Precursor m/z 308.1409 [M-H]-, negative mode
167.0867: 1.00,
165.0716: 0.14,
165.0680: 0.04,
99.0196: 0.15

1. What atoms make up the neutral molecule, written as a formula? C18H19N3O2
2. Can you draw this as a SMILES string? O=C1NCC(C(=O)NCC(c2ccccc2)c2ccccc2)N1
3. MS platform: Bruker timsTOF Pro 2
4. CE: 40 eV
5. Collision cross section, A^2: 178.4
